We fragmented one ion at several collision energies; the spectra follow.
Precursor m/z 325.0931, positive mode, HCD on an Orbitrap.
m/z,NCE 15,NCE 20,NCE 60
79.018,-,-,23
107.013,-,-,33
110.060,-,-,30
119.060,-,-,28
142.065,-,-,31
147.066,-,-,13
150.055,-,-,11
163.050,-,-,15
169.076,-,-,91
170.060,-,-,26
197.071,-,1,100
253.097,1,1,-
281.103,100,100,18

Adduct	[M+H]+
Fragments	281.103 C15H13N4O2+; 147.066 C7H7N4+; 107.013 C6H3O2+; 79.018 C5H3O+
Formula	C16H12N4O4
Smiles	O=C(O)c1nnn(-c2ccc3c(c2)OCCO3)c1-c1ccccn1
Name	1-(2,3-DIHYDRO-1,4-BENZODIOXIN-6-YL)-5-(PYRIDIN-2-YL)-1H-1,2,3-TRIAZOLE-4-CARBOXYLIC ACID
